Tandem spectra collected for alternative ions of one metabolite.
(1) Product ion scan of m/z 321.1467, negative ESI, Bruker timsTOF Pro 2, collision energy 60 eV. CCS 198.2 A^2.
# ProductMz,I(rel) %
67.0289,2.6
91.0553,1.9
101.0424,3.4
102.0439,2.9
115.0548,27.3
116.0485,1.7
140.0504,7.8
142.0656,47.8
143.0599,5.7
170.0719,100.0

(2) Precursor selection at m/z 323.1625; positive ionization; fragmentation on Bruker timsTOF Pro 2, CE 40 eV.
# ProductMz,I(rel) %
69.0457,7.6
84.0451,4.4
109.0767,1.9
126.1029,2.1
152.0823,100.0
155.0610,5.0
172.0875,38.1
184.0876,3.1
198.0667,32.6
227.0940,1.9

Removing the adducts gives 322.1540 from 321.1467 as [M-H]-; 322.1552 from 323.1625 as [M+H]+.
Which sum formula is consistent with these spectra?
C17H18N6O
Major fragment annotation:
from the [M+H]+ precursor, 198.0667 C11H8N3O+, 172.0875 C10H10N3+, 155.0610 C10H7N2+, 152.0823 C7H10N3O+, 69.0457 C3H5N2+
What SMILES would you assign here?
O=C(NCCCn1ccnc1)Nc1ccc(-c2ccccc2)nn1
